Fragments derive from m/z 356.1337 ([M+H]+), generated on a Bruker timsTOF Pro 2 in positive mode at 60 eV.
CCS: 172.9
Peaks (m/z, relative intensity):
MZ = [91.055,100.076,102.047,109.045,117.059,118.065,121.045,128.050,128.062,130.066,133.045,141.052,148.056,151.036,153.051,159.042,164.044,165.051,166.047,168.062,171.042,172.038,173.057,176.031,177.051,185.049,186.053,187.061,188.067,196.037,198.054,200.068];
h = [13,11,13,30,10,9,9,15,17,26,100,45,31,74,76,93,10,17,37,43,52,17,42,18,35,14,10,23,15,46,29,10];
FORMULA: C15H16F3N5O2
SMILES: CC1COC(c2cccc(C(F)(F)F)c2)CN1C(=O)Cn1cnnn1
